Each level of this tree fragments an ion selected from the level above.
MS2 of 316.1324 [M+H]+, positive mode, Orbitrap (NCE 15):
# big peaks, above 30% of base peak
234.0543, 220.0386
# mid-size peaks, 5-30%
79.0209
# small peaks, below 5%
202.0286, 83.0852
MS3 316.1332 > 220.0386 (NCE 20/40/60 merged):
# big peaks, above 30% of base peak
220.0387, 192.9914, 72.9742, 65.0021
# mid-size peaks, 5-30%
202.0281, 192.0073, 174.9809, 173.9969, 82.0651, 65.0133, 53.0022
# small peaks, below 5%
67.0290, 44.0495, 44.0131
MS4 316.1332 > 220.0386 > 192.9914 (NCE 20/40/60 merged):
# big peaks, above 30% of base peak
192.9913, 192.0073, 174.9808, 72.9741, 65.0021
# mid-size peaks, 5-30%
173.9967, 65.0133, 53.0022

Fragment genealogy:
C13H22N3O4S+ -(C7H12)-> C6H10N3O4S+
- What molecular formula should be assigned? C13H21N3O4S
- Compound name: methyl 5-[cyclohexyl(ethyl)sulfamoyl]-1H-pyrazole-3-carboxylate
- Structural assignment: CCN(C1CCCCC1)S(=O)(=O)c1cc(C(=O)OC)n[nH]1
